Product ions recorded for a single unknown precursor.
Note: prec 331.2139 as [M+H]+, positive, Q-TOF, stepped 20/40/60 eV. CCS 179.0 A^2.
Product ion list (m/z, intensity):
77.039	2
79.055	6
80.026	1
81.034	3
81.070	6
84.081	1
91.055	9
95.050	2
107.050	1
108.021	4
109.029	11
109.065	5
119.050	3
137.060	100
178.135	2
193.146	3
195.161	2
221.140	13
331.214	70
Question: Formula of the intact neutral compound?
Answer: C18H26N4O2
Question: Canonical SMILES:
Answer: CCCc1occc1C(=O)N1CCCCC1c1n[nH]c(C(C)C)n1
